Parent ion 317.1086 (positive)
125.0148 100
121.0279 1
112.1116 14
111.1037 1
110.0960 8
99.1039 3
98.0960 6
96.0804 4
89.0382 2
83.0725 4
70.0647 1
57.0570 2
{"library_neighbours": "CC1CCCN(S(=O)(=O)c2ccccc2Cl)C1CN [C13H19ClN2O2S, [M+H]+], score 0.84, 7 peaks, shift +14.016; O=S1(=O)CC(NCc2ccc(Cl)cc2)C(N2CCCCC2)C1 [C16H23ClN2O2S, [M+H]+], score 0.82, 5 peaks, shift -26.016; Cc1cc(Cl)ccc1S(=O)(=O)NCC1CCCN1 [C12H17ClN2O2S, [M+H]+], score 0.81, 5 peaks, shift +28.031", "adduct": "[M+H]+", "neutral_mass": "316.1012", "candidate_formulas": "C14H21ClN2O2S (+0.3 ppm), C22H17Cl (-1.8 ppm), C9H16ClF3N6O (-4.1 ppm); 31 CHNOPSFCl formulas within 5 ppm", "formula": "C14H21ClN2O2S", "fragments": "125.0148 C7H6Cl+, 112.1116 C7H14N+, 110.0960 C7H12N+", "diagnostic_ions": "125.0148 = chlorobenzyl", "smiles": "CN1CCC(CNS(=O)(=O)Cc2ccccc2Cl)CC1", "instrument": "Orbitrap ID-X", "collision_energy": "60% (normalized)"}
